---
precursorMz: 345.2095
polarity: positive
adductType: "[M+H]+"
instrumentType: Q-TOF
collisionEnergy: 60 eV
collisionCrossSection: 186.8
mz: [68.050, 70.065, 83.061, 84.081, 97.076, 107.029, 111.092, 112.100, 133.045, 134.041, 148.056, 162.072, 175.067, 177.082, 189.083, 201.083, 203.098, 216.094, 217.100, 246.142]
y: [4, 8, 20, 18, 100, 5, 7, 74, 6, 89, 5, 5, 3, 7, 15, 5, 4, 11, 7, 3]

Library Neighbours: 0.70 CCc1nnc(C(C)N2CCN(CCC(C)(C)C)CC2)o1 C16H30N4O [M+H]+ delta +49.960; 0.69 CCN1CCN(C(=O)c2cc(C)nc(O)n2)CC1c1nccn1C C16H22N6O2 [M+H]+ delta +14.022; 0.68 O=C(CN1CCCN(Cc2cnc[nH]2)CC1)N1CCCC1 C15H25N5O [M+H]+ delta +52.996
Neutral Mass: 344.2012
Formula: C19H25FN4O
Fragments: 216.094 C12H11FN3+; 189.083 C11H10FN2+; 134.041 C8H5FN+; 112.100 C6H12N2+; 97.076 C5H9N2+; 84.081 C5H10N+; 83.061 C4H7N2+; 70.065 C4H8N+
Diagnostic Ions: 70.065 = pyrrolinium (proline/pyrrolidine immonium)
Rdbe: 9
Groups: amide; tertiary amine; nitrile; benzene ring; piperazine; pyrrolidine; aryl fluoride
Smiles: CC(C(=O)N1CCCC1)N1CCN(Cc2cc(F)ccc2C#N)CC1
